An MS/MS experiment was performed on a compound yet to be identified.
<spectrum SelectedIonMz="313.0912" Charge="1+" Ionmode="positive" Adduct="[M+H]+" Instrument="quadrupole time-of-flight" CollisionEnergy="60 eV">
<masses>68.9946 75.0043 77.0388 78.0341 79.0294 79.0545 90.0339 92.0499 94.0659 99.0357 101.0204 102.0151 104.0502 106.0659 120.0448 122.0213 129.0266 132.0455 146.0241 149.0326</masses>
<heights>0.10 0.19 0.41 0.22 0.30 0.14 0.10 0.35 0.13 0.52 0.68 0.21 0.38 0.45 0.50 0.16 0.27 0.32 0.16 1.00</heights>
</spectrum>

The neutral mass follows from [M+H]+ as 313.0912 - 1.0073 = 312.0839 Da.
The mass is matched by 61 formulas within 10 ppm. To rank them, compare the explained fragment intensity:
C13H11F3N4O2 +1.6 ppm, 100%
C8H12ClF3N8 +4.4 ppm, 100%
C10H12F4N4O3 -2.0 ppm, 98%
C11H16F3N2O3P -3.7 ppm, 98%
Coverage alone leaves C13H11F3N4O2 and C8H12ClF3N8 tied. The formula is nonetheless C13H11F3N4O2 (+1.6 ppm, RDBE 9).
Here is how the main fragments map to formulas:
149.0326 C5H4F3N2+, loss of C8H8N2O2
120.0448 C7H6NO+, loss of C6H6F3N3O
99.0357 C4H4FN2+, loss of C9H8F2N2O2
92.0499 C6H6N+, loss of C7H6F3N3O2
77.0388 C6H5+, loss of C7H7F3N4O2; phenyl
The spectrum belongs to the C13H11F3N4O2 compound NC(=O)c1ccc(NC(=O)Cn2ccc(C(F)(F)F)n2)cc1.
